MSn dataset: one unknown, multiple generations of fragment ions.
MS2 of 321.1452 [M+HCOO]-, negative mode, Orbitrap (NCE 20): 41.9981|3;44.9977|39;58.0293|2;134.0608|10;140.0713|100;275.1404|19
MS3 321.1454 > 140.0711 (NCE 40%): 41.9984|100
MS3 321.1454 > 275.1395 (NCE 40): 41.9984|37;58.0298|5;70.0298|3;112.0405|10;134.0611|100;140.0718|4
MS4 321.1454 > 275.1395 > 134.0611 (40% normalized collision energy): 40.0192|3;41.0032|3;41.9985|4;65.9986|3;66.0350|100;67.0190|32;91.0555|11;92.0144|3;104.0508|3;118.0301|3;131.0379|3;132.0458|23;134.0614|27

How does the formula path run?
C16H21N2O5- -(C9H11NO3)-> C7H10NO2-
C16H21N2O5- -(CH2O2)-> C15H19N2O3- -(C7H11NO2)-> C8H8NO-
1. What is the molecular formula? C15H20N2O3
2. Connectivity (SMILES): O=C(NCCC1(O)CCC1)Nc1cccc2c1CCO2
